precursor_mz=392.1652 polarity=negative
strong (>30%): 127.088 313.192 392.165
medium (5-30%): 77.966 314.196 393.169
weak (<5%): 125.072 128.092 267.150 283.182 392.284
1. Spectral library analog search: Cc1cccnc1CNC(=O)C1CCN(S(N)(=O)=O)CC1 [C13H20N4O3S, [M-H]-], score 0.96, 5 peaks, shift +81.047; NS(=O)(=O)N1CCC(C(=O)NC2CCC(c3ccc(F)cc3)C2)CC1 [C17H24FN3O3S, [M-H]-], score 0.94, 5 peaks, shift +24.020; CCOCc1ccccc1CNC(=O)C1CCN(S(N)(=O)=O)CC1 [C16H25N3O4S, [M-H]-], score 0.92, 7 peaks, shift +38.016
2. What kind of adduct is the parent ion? [M-H]-
3. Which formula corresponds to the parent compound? C19H27N3O4S
4. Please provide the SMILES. NS(=O)(=O)N1CCC(C(=O)NC2c3ccccc3CC23CCOCC3)CC1
5. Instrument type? Bruker timsTOF Pro 2
6. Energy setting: stepped 20/40/60 eV
7. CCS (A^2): 188.8
